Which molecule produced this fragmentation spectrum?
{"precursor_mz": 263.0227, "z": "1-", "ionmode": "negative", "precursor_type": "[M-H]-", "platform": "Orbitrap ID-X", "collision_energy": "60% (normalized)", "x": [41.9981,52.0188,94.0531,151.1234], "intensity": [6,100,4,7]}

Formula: C12H9ClN2O3
Groups: carboxylic acid, benzene ring, aryl chloride
Smiles: Cc1ccc(-n2nc(C(=O)O)ccc2=O)cc1Cl
Name: 1-(3-chloro-4-methylphenyl)-6-oxo-1,6-dihydropyridazine-3-carboxylic acid
